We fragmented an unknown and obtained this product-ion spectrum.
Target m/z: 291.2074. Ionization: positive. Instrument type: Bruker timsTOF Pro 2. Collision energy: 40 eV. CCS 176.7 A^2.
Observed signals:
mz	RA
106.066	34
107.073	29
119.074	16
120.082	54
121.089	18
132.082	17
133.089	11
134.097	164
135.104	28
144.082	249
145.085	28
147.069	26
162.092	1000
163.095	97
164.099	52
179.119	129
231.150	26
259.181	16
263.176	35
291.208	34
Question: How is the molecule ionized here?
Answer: [M+H]+
Question: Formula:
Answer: C17H26N2O2
Question: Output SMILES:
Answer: COC1(C(C)NC(=O)c2ccc(C)nc2C(C)C)CCC1
